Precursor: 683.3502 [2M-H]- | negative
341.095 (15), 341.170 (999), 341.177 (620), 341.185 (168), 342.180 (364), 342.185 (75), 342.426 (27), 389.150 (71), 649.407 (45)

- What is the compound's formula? C17H22N6O2
- Which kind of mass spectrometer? Bruker timsTOF Pro 2
- CE: 20 eV
- CCS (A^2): 255.8
